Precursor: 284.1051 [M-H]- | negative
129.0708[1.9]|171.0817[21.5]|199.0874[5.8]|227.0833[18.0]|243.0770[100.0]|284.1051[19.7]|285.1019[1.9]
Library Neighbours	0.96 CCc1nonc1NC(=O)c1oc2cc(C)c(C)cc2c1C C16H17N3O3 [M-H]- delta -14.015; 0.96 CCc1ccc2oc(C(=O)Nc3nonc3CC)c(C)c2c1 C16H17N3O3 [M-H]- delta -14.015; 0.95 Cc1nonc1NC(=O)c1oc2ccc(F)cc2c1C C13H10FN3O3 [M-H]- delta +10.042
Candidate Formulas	C12H16FN3O4 (-0.4 ppm), C14H20ClNO3 (-2.8 ppm), C15H15N3O3 (+3.6 ppm), C10H15F4N3O2 (+8.2 ppm); 29 CHNOPSFCl formulas within 10 ppm
Formula	C15H15N3O3
Fragments	171.0817 C12H11O-
Smiles	Cc1cc2oc(C(=O)Nc3nonc3C)c(C)c2cc1C
Name	3,5,6-trimethyl-N-(4-methyl-1,2,5-oxadiazol-3-yl)-1-benzofuran-2-carboxamide
Instrument	Bruker timsTOF Pro 2
Collision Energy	stepped 20/40/60 eV
Ccs	172.2
